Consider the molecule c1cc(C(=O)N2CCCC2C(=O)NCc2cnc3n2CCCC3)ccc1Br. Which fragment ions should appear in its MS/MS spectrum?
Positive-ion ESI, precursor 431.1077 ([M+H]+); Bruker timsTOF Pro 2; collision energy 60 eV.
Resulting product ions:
135.0922 [999]  182.9444 [102]  107.0608 [69]  123.0921 [67]  120.0687 [35]
94.0530 [30]  108.0814 [26]  118.0655 [21]
CCS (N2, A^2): 192.5
